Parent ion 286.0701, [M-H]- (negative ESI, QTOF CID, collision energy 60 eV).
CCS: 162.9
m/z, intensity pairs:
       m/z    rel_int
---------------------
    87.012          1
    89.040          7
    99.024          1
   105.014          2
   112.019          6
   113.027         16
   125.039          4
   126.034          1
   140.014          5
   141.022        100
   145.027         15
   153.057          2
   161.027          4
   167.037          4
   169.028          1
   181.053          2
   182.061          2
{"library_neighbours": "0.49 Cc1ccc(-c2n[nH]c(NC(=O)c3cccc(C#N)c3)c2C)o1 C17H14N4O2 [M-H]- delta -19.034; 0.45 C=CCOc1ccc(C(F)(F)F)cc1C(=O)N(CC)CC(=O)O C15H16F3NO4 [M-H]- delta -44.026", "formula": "C13H12F3NO3", "precursor_ion": "C13H11F3NO3-", "groups": "carboxylic acid; amide; benzene ring; trifluoromethyl", "smiles": "C=CCN(CC(=O)O)C(=O)c1cccc(C(F)(F)F)c1"}
